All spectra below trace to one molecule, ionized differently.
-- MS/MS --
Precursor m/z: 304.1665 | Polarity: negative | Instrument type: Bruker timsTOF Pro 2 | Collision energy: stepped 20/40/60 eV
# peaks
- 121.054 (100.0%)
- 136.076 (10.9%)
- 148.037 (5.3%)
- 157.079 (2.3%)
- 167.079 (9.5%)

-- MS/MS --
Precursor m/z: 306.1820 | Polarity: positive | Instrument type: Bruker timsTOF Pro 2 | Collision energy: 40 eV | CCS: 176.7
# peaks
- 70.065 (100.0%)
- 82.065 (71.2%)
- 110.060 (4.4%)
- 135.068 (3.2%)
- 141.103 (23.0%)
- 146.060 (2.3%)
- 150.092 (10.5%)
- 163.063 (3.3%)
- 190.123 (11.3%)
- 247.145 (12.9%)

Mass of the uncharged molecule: 305.1738 from 304.1665 as [M-H]-; 305.1747 from 306.1820 as [M+H]+.
Q: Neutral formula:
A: C16H23N3O3
Q: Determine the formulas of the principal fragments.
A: from the [M+H]+ precursor, 247.145 C14H19N2O2+; 150.092 C9H12NO+; 141.103 C7H13N2O+; 82.065 C5H8N+; 70.065 C4H8N+
Q: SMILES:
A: CNC(=O)C1CCCN1CC(=O)Nc1cc(C)ccc1OC
Q: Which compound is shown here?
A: 1-{[(2-methoxy-5-methylphenyl)carbamoyl]methyl}-N-methylpyrrolidine-2-carboxamide
